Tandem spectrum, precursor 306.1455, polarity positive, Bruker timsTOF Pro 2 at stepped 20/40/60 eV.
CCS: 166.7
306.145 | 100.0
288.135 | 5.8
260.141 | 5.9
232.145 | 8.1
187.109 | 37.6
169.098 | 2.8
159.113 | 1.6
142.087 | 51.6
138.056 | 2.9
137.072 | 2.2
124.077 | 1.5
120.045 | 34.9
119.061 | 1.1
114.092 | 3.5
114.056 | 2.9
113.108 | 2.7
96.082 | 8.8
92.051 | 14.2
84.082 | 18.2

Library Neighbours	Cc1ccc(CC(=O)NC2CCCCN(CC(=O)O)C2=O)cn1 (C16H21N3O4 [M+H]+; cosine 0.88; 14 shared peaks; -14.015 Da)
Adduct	[M+H]+
Candidate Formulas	C7H21ClFN7O3 (+1.2 ppm), C12H20FN3O5 (-1.6 ppm), C15H19N3O4 (+2.2 ppm), C13H21F2N3OS (+2.9 ppm), C13H16FN7O (-5.9 ppm); 26 CHNOPSFCl formulas within 10 ppm
Formula	C15H19N3O4
Fragments	187.109 C8H15N2O3+, 142.087 C7H12NO2+, 120.045 C7H6NO+, 92.051 C6H6N+, 84.082 C5H10N+
Smiles	O=C(O)CN1CCCCC(NC(=O)Cc2cccnc2)C1=O
